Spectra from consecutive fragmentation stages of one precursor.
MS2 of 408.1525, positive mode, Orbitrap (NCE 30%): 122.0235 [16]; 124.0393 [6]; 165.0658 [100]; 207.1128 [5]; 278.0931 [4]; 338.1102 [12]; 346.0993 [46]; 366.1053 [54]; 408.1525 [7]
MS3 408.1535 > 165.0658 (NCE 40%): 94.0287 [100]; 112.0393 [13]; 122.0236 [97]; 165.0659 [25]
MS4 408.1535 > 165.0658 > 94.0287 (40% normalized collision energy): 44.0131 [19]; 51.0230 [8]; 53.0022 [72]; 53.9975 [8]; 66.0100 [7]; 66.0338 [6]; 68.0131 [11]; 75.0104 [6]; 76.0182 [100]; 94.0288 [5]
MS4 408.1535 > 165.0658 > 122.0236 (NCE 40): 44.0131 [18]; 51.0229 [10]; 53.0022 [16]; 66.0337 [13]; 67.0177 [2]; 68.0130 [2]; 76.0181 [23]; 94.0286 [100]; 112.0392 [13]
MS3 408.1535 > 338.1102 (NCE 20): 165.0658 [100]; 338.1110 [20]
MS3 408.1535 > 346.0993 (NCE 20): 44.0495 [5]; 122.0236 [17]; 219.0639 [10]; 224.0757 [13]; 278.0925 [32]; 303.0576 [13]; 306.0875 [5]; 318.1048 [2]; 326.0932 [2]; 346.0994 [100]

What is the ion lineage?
C20H21F3N3O3+ -(C12H12F3NO)-> C8H9N2O2+ -(C3H5NO)-> C5H4NO+
C20H21F3N3O3+ -(C12H12F3NO)-> C8H9N2O2+ -(C2H5N)-> C6H4NO2+
C20H21F3N3O3+ -(CH7FO2)-> C19H14F2N3O+
C20H21F3N3O3+ -(C3H7F)-> C17H14F2N3O3+
Question: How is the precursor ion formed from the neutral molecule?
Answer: [M+H]+
Question: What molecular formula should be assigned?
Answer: C20H20F3N3O3
Question: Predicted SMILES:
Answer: CC(C)Oc1cncc(C(=O)N2CCNC(=O)C2c2ccc(C(F)(F)F)cc2)c1
